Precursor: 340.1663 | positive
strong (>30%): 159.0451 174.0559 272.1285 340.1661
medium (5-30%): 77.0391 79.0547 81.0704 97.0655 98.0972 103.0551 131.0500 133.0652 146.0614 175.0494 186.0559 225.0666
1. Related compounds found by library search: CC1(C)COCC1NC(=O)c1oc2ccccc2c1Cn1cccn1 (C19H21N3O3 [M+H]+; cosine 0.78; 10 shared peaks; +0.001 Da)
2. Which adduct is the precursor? [M+H]+
3. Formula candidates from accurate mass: C19H21N3O3 (+2.2 ppm), C10H26N7O2PS (-4.7 ppm), C9H22ClF4N7 (+8.5 ppm); 44 CHNOPSFCl formulas within 10 ppm
4. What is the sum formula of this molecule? C19H21N3O3
5. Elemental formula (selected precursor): C19H22N3O3+
6. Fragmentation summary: 272.1285 C16H18NO3+; 174.0559 C10H8NO2+; 159.0451 C10H7O2+
7. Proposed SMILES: O=C(NCC1CCCC1O)c1oc2ccccc2c1Cn1cccn1
8. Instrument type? Bruker timsTOF Pro 2
9. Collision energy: 20/40/60 eV combined
10. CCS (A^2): 182.9
